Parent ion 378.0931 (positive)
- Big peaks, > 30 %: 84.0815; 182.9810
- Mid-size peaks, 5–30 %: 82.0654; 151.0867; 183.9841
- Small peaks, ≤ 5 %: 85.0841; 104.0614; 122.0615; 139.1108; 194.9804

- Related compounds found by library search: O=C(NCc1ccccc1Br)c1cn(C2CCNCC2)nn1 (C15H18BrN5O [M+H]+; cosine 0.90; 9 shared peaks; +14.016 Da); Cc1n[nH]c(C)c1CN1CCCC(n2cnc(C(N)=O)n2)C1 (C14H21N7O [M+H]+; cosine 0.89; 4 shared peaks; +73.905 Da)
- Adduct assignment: [M+H]+
- What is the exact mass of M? 377.0851
- Composition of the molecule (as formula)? C16H20BrN5O
- Which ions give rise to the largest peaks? 182.9810 C8H8Br+; 84.0815 C5H10N+; 82.0654 C5H8N+
- Rings/DBs: 9
- Enter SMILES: Cc1cc(Br)ccc1CNC(=O)c1cn(C2CCNCC2)nn1
- Which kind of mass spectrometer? Bruker timsTOF Pro 2
- Which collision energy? 40 eV
- Collision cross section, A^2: 198.0
